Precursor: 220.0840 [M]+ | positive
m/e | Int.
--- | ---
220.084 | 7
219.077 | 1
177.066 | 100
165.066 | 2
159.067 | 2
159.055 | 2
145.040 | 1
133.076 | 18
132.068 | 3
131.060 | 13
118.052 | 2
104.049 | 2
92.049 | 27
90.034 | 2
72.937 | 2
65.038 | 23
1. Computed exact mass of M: 220.0848
2. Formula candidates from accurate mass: C9H14F2N2S (-0.1 ppm), C11H12N2O3 (-1.1 ppm), C6H13ClN6O (+2.8 ppm), C6H12F4N2O2 (+4.8 ppm)
3. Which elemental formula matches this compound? C11H12N2O3
4. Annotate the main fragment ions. 177.066 C9H9N2O2+, 133.076 C8H9N2+, 92.049 C6H6N+
5. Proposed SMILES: CN1CCC(=O)Nc2cc(C(=O)O)ccc21
6. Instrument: Orbitrap ID-X, MSn scans merged into one pseudo-MS2
7. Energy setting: merged NCE 20/30/40/60
